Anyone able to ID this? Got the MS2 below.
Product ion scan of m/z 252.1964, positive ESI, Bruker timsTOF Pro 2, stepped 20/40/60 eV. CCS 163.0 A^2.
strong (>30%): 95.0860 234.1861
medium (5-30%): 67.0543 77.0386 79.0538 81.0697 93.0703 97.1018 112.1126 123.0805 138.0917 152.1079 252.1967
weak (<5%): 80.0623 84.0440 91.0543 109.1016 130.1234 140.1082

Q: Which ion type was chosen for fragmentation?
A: [M+H]+
Q: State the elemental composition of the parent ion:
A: C15H26NO2+
Q: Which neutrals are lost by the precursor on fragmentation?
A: H2O (water) to 234.1861
Q: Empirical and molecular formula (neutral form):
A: C15H25NO2
Q: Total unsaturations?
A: 4
Q: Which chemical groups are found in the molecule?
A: amide; alcohol
Q: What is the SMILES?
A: N(CC1CCCC(O)C1)C(=O)CC1=CCCCC1
